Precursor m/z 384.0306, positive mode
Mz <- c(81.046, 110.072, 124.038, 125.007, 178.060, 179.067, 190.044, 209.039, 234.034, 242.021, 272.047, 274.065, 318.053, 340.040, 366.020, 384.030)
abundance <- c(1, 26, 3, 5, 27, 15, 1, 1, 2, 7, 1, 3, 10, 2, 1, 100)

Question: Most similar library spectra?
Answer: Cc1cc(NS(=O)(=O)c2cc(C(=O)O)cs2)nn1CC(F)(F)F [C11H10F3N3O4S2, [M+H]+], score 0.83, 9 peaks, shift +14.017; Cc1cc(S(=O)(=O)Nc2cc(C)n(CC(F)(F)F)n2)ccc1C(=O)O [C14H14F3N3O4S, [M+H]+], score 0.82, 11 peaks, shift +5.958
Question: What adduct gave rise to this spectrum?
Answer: [M+H]+
Question: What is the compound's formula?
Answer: C12H12F3N3O4S2
Question: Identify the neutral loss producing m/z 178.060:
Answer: C6H6O4S2
Question: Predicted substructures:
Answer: carboxylic acid; sulfonamide; thiophene; pyrazole; trifluoromethyl
Question: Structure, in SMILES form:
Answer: Cc1cc(S(=O)(=O)Nc2cc(C)n(CC(F)(F)F)n2)sc1C(=O)O
Question: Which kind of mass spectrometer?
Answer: Bruker timsTOF Pro 2
Question: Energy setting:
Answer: stepped 20/40/60 eV
Question: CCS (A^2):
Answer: 179.0
